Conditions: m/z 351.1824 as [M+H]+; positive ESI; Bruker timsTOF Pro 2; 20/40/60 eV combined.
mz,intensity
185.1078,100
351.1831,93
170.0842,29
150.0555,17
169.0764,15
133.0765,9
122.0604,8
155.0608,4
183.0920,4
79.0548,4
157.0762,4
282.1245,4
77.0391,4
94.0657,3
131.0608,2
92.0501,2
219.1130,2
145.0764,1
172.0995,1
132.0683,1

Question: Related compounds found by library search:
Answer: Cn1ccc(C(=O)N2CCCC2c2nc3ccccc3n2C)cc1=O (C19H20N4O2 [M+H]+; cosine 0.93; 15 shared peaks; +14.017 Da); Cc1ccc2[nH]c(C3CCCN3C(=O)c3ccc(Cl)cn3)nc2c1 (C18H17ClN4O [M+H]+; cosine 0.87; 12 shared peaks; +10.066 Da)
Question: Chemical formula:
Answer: C20H22N4O2
Question: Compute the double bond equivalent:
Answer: 12
Question: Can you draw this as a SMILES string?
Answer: CCc1cc(C(=O)N2CCCC2c2nc3ccccc3n2C)cc(=O)[nH]1
Question: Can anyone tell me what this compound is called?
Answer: 6-ethyl-4-[2-(1-methyl-1H-1,3-benzodiazol-2-yl)pyrrolidine-1-carbonyl]-1,2-dihydropyridin-2-one
